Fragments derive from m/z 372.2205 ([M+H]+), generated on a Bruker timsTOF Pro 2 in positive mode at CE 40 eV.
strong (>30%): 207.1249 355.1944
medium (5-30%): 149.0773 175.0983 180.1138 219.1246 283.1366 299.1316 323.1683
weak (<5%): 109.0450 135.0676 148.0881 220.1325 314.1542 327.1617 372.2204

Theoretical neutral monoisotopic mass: 371.2121. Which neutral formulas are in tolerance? C12H28ClF2N9 (+2.1 ppm), C20H26FN5O (+2.9 ppm), C20H29N5S (-3.1 ppm), C12H25F4N9 (-9.9 ppm); 41 CHNOPSFCl formulas within 10 ppm. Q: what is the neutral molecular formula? C20H26FN5O. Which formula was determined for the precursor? C20H27FN5O+. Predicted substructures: methoxy, primary amine, benzene ring, pyrrolidine, pyrimidine, aryl fluoride. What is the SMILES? COC1CC(CN)N(c2cc(NCC3(c4cccc(F)c4)CC3)ncn2)C1.
